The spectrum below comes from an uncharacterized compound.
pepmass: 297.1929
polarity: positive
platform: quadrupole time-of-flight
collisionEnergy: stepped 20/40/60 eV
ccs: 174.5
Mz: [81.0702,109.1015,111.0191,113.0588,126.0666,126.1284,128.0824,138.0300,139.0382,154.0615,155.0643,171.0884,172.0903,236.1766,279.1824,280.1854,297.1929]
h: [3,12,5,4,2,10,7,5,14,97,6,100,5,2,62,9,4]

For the [M+H]+ case the neutral comes to 297.1929 - 1.0073 = 296.1856 Da.
A 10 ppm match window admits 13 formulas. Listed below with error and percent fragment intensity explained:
C14H24N4O3 +2.6 ppm, 94%
C8H25N8O2P +6.1 ppm, 44%
C9H22F2N8O -9.6 ppm, 11%
The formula C14H24N4O3 best accounts for the observed fragments, at +2.6 ppm and RDBE 5.
Fragment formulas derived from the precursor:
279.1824 C14H23N4O2+, loss of water (H2O)
171.0884 C6H11N4O2+, loss of C8H14O
154.0615 C6H8N3O2+, loss of C8H17NO
138.0300 C5H4N3O2+, loss of C9H21NO
128.0824 C5H10N3O+, loss of C9H15NO2
126.1284 C8H16N+, loss of C6H9N3O3
113.0588 C6H9O2+, loss of C8H16N4O
109.1015 C8H13+, loss of C6H12N4O3
81.0702 C6H9+, loss of C8H16N4O3
Possible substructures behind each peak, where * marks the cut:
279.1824 *C1(CNC(=O)Nc2cc(OC)n(C)n2)CCC(C)CC1
171.0884 *NC(=O)Nc1cc(OC)n(C)n1
154.0615 *C(=O)Nc1cc(OC)n(C)n1
128.0824 *Nc1cc(OC)n(C)n1
Identity: 1-[(1-hydroxy-4-methylcyclohexyl)methyl]-3-(5-methoxy-1-methyl-1H-pyrazol-3-yl)urea, C14H24N4O3, structure COc1cc(NC(=O)NCC2(O)CCC(C)CC2)nn1C.
